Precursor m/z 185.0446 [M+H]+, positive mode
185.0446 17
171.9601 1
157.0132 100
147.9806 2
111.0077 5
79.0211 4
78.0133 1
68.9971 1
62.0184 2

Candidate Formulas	C8H8O5 (+0.8 ppm), C6H10F2O2S (+2.0 ppm), C9H12S2 (-3.9 ppm)
Formula	C8H8O5
Fragments	157.0132 C6H5O5+, 111.0077 C5H3O3+
Neutral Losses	C2H4 (ethylene) to 157.0132
Smiles	CCOc1cc(C(=O)O)oc(=O)c1
Instrument	Orbitrap ID-X
Collision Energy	NCE 20%
